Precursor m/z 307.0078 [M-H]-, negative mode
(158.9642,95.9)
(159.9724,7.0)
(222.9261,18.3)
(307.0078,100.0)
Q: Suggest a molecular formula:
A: C11H14Cl2N2O2S
Q: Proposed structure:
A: O=S(=O)(Nc1ccc(Cl)c(Cl)c1)N1CCCCC1
Q: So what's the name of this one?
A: (3,4-dichlorophenyl)(piperidylsulfonyl)amine
Q: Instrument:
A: Orbitrap ID-X, MSn scans merged into one pseudo-MS2
Q: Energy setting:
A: merged NCE 20/40/45/60
